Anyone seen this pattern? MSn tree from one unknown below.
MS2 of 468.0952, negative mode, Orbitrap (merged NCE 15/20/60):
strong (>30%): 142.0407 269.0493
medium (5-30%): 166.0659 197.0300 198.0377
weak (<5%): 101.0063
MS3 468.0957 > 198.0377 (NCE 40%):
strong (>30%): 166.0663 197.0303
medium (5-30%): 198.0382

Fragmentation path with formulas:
C25H18N5OS2- -(C13H10N4OS)-> C12H8NS-
- Which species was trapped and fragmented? [M-H]-
- Suggest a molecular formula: C25H19N5OS2
- Annotated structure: CCC(Sc1nnc2c(n1)[nH]c1ccccc12)C(=O)N1c2ccccc2Sc2ccccc21
- Chemical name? inauhzin
